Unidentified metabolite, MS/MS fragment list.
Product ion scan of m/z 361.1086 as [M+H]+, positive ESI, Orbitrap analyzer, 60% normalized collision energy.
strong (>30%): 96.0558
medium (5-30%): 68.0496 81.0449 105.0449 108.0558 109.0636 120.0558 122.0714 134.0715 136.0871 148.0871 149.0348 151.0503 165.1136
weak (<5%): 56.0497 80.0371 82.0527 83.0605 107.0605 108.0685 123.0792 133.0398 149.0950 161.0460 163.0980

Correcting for [M+H]+, the parent compound comes out at 361.1086 - 1.0073 = 360.1013 Da.
formula_candidates=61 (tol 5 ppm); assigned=C15H16N6O3S; error=+2.4 ppm; rdbe=11
MS2 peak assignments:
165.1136 C8H13N4+, loss of C7H4N2O3S
134.0715 C7H8N3+, loss of C8H9N3O3S
122.0714 C6H8N3+, loss of C9H9N3O3S
108.0558 C5H6N3+, loss of C10H11N3O3S
105.0449 C6H5N2+, loss of C9H12N4O3S
96.0558 C4H6N3+, loss of C11H11N3O3S
68.0496 C4H6N+, loss of C11H11N5O3S
Fragment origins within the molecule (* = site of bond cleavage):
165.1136 *N1CCN(c2cccnn2)CC1
96.0558 *N(*)c1cccnn1
In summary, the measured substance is O=c1[nH]c2ccc(S(=O)(=O)N3CCN(c4cccnn4)CC3)cc2[nH]1, of composition C15H16N6O3S.
